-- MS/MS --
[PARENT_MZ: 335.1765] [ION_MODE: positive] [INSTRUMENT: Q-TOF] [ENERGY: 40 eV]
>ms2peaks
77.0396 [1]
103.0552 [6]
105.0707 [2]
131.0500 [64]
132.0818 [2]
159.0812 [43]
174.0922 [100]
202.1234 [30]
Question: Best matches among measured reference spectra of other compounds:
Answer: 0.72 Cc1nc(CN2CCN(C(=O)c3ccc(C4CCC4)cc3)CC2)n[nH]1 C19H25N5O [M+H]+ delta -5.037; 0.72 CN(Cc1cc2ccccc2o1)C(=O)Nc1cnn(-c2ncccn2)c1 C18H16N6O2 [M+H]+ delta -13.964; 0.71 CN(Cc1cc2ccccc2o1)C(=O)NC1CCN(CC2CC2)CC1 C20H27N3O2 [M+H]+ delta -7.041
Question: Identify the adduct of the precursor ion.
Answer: [M+H]+
Question: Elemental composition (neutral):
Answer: C21H22N2O2
Question: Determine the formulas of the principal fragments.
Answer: 202.1234 C13H16NO+; 174.0922 C11H12NO+; 159.0812 C11H11O+; 131.0500 C9H7O+; 103.0552 C8H7+
Question: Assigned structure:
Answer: c1ccccc1C1C(=O)NCCN1C(=O)c1ccc(C2CCC2)cc1
